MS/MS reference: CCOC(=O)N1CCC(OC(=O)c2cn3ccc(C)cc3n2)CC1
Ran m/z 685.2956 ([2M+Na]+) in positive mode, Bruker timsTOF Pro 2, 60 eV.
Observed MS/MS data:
# Abundant [30-100%]
155.058 [C8H8N2Na+], 199.049 [C9H8N2NaO2+]
# Less abundant [5-30%]
227.079 [C11H12N2NaO2+], 264.110 [C14H15N3NaO+]
# Low abundance [0-5%]
84.081 [C5H10N+], 128.072 [C6H10NO2+]
Collision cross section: 260.1
